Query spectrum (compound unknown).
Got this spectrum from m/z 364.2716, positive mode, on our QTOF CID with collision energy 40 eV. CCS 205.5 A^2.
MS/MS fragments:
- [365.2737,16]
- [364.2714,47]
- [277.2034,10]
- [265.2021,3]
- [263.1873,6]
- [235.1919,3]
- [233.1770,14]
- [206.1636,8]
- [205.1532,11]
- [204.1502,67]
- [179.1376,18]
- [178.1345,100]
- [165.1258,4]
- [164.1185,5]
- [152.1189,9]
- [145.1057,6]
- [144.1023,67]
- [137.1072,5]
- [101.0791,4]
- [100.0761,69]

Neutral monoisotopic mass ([M+H]+): 364.2716 - 1.0073 = 363.2643 Da
How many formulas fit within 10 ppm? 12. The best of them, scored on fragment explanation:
C16H34FN5O3 -0.7 ppm, 87%
C17H38N3O3P -2.1 ppm, 47%
C19H33N5O2 +2.5 ppm, 94%
C24H33N3 -8.6 ppm, 46%
Formula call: C19H33N5O2 | +2.5 ppm | RDBE 6
Explained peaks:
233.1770 C13H21N4+, loss of C6H13NO2
204.1502 C12H18N3+, loss of C7H16N2O2
178.1345 C10H16N3+, loss of C9H18N2O2
144.1023 C7H14NO2+, loss of C12H20N4
100.0761 C5H10NO+, loss of C14H24N4O; methylene-morpholinium
Give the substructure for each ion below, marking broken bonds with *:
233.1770 *CN1CCN(c2cc(C)nc(C(C)C)n2)CC1
204.1502 *CCN(CC*)c1cc(C)nc(C(C)C)n1
144.1023 *CC(O)CN1CCOCC1
100.0761 *CN1CCOCC1
Conclusion: 1-{4-[6-methyl-2-(propan-2-yl)pyrimidin-4-yl]piperazin-1-yl}-3-(morpholin-4-yl)propan-2-ol, C19H33N5O2, Cc1cc(N2CCN(CC(O)CN3CCOCC3)CC2)nc(C(C)C)n1.
